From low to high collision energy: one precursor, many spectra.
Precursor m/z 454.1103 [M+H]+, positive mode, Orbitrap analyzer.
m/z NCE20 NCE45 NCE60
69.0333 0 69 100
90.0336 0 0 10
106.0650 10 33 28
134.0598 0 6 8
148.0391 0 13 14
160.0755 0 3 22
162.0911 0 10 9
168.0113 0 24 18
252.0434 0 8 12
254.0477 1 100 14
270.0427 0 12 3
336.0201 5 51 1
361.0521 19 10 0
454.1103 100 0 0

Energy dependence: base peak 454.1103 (C19H24N3O6S2+) at low CE -> 69.0333 (C4H5O+) at high CE.
Question: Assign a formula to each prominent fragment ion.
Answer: 361.0521 C13H17N2O6S2+, 254.0477 C11H12NO4S+, 168.0113 C7H6NO2S+, 160.0755 C10H10NO+, 148.0391 C8H6NO2+, 106.0650 C7H8N+, 69.0333 C4H5O+
Question: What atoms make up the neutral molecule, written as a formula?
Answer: C19H23N3O6S2
Question: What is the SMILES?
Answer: COc1ccc(N2C(=O)C(C)CS2(=O)=O)cc1S(=O)(=O)N(C)CCc1ccncc1
